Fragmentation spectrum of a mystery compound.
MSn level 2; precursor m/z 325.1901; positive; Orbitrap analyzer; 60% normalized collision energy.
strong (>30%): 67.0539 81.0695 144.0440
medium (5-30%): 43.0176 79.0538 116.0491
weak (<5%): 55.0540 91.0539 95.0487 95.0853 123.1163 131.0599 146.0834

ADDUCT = [M+H]+
FORMULA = C20H24N2O2
SMILES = Cc1onc(-c2ccccc2)c1C(=O)NC(C)C1CC2CCC1C2
